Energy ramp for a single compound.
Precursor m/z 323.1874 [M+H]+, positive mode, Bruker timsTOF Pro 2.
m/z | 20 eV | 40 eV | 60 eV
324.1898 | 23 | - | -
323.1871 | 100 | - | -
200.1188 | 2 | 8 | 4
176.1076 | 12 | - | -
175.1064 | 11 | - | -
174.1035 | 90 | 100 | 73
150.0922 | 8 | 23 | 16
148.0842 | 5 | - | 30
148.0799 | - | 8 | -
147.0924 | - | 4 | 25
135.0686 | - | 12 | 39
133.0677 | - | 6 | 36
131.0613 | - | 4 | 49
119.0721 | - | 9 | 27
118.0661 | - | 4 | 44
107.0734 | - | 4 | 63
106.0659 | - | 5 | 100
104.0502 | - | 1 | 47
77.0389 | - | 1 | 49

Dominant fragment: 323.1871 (C19H23N4O+) at low energy, 106.0659 (C7H8N+) at high energy.
fragments: 176.1076 C11H14NO+, 174.1035 C10H12N3+, 150.0922 C9H12NO+, 147.0924 C9H11N2+, 131.0613 C8H7N2+, 119.0721 C8H9N+, 118.0661 C8H8N+, 107.0734 C7H9N+
formula: C19H22N4O
smiles: COc1cccc(N2CCN(c3nc(C)cc(C)c3C#N)CC2)c1
